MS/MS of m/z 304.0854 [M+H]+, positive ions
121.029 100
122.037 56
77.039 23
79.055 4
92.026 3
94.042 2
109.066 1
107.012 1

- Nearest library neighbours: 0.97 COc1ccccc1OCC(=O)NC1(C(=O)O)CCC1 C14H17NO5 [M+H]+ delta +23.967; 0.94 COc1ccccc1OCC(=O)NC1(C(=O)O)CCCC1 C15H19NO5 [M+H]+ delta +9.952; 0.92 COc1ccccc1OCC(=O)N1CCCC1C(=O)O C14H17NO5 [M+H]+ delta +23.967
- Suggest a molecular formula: C12H17NO6S
- Precursor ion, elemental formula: C12H18NO6S+
- Label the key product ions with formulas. 122.037 C7H6O2+; 121.029 C7H5O2+; 77.039 C6H5+
- Annotated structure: COc1cccc(S(=O)(=O)N(C)CCC(=O)O)c1OC
- Instrument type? Bruker timsTOF Pro 2
- Which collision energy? 60 eV
- CCS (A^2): 158.2
